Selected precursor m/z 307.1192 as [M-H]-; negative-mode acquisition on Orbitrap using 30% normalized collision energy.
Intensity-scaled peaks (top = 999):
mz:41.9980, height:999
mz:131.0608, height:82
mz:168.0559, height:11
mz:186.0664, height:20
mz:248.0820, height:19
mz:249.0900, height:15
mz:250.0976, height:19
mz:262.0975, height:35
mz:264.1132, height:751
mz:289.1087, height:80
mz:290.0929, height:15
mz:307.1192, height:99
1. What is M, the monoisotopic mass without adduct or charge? 308.1273
2. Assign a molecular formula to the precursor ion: C17H15N4O2-
3. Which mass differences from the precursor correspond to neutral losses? H2O (water) to 289.1087; CHNO (isocyanic acid) to 264.1132; CH3NO (formamide (or NH3 + CO)) to 262.0975
4. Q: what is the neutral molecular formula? C17H16N4O2
5. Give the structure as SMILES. NC(=O)Cn1c(CNC(=O)c2ccccc2)nc2ccccc21
